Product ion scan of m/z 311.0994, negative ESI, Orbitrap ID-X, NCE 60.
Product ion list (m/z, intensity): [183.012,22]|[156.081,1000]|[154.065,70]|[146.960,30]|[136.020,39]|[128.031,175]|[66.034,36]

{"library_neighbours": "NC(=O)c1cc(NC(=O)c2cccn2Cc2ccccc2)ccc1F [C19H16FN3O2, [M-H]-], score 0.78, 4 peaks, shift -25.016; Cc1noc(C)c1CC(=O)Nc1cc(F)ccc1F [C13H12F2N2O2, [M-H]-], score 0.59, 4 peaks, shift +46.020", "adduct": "[M-H]-", "candidate_formulas": "C15H21ClN2OS (+1.2 ppm), C18H14F2N2O (-2.4 ppm), C13H23ClFO3P (+3.0 ppm), C7H16F4N4O5 (+3.2 ppm); 25 CHNOPSFCl formulas within 5 ppm", "formula": "C18H14F2N2O", "rdbe": "12", "smiles": "O=C(Nc1cc(F)ccc1F)C(c1ccccc1)n1cccc1"}
